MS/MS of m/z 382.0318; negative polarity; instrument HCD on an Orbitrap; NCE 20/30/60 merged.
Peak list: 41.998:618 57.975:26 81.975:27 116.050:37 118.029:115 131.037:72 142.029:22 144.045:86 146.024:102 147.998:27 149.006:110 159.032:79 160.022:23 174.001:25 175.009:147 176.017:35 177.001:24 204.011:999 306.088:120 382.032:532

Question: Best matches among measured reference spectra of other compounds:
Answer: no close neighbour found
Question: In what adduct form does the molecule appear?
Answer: [M-H]-
Question: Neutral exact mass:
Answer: 383.0398
Question: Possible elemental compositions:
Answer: C10H19Cl2NO10 (+1.2 ppm), C18H8ClF2N5O (+1.4 ppm), C13H13F4N3O2S2 (+1.4 ppm), C18H13N3O3S2 (-2.0 ppm), C12H10ClF4N5O3 (-4.6 ppm); 90 CHNOPSFCl formulas within 5 ppm
Question: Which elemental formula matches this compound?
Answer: C18H13N3O3S2
Question: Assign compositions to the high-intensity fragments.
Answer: 146.024 C8H4NO2-, 118.029 C7H4NO-, 41.998 CNO-
Question: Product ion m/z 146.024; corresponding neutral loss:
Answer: C10H8N2OS2
Question: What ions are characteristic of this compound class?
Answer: 41.998 = cyanate
Question: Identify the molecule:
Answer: 5-(1,3-benzodioxol-5-yl)-3-phenyl-2-thioxo-2,3,5,6-tetrahydro[1,3]thiazolo[4,5-d]pyrimidin-7(4H)-one
Question: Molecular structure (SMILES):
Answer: c1cc(C2NC(=O)c3sc(=S)n(-c4ccccc4)c3N2)cc2c1OCO2
